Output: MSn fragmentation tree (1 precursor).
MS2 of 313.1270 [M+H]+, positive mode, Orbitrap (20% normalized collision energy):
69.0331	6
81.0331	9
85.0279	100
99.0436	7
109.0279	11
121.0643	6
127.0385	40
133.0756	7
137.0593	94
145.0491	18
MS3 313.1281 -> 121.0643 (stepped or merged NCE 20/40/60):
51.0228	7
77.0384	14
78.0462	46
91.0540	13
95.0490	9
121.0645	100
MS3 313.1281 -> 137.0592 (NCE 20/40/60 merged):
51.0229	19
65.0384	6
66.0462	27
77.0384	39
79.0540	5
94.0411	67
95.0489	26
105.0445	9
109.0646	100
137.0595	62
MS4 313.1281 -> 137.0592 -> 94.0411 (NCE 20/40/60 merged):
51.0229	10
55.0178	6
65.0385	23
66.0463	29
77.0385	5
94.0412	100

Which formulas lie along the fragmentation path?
C15H21O7+ -(C7H12O6)-> C8H9O+
C15H21O7+ -(C7H12O5)-> C8H9O2+ -(C2H3O)-> C6H6O+
{"formula": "C15H20O7", "smiles": "COc1ccc(C2OCC3OC(OC)C(O)C(O)C3O2)cc1"}
